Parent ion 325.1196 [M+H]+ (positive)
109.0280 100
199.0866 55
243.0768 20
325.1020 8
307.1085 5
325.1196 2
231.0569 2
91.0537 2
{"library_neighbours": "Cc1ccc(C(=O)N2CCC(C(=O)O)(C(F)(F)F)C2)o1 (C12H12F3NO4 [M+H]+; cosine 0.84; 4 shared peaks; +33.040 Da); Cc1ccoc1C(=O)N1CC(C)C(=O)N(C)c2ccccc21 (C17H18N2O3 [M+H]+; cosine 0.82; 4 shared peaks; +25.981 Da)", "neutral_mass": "324.1110", "formula": "C18H16N2O4", "precursor_ion": "C18H17N2O4+", "fragments": "243.0768 C13H11N2O3+, 199.0866 C12H11N2O+, 109.0280 C6H5O2+", "smiles": "C(=O)(Nc1ccccc1NC(=O)c1ccc(C)o1)c1ccc(C)o1", "instrument": "Orbitrap ID-X", "collision_energy": "20% (normalized)"}
